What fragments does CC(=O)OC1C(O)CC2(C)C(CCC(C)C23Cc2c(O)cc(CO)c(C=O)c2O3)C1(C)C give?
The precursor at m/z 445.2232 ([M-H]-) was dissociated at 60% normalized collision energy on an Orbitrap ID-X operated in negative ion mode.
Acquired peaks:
59.0137: 29%
97.0295: 17%
123.0452: 11%
150.0323: 16%
151.0401: 66%
152.0479: 20%
179.0349: 62%
180.0427: 27%
327.1951: 11%
357.2049: 32%
367.1894: 11%
385.2001: 100%
